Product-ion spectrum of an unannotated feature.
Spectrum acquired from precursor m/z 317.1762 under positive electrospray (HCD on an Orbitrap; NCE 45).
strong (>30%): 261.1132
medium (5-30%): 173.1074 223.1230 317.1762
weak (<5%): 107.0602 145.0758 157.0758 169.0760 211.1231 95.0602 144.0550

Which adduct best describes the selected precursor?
[M+H]+
Mass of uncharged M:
316.1688
PRECURSOR_FORMULA:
C20H21N4+
Which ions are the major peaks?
261.1132 C16H13N4+
Which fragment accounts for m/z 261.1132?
C16H13N4+
Losses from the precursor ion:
C4H8 (butene) to 261.1132
Elemental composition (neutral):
C20H20N4
rdbe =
13
Which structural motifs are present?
benzene ring; imidazole
What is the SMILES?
CCCCn1c(-c2cccc(C)c2)nc2nc3ccccc3nc21
